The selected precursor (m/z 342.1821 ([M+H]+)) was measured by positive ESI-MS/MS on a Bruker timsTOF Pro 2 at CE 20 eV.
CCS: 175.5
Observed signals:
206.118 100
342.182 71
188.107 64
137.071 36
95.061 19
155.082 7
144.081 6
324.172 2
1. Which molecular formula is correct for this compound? C19H23N3O3
2. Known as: 3-{1-[3-(1-methyl-1H-pyrazol-4-yl)propanoyl]-1,2,3,4-tetrahydroquinolin-3-yl}propanoic acid
3. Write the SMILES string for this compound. Cn1cc(CCC(=O)N2CC(CCC(=O)O)Cc3ccccc32)cn1
